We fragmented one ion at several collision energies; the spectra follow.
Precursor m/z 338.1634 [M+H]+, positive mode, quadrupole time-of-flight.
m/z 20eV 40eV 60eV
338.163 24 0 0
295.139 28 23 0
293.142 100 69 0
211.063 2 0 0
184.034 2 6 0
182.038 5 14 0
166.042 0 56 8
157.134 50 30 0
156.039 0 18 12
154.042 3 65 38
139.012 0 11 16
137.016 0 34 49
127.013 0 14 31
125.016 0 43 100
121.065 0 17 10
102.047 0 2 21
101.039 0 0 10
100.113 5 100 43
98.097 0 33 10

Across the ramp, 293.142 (C16H22ClN2O+) is the base peak at the low end and 125.016 (C7H6Cl+) at the high end.
- Which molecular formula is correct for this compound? C17H24ClN3O2
- Resolved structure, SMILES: CC1CCCN(C(=O)CNC(C)(C(N)=O)c2cccc(Cl)c2)C1
